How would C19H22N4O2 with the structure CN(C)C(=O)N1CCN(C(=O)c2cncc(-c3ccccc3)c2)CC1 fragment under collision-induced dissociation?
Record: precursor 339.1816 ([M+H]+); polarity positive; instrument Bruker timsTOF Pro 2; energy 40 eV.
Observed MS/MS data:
| m/z | rel. int. | ion |
|---|---|---|
| 72.045 | 36 | C3H6NO+ |
| 127.055 | 9 |  |
| 128.049 | 2 |  |
| 154.066 | 100 | C11H8N+ |
| 182.061 | 72 | C12H8NO+ |
CCS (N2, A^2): 185.6
